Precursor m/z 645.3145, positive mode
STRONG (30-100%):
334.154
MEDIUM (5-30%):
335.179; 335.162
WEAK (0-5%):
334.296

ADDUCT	[2M+Na]+
FORMULA	C18H21N3O2
INSTRUMENT	Bruker timsTOF Pro 2
COLLISION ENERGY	20 eV
CCS	242.4
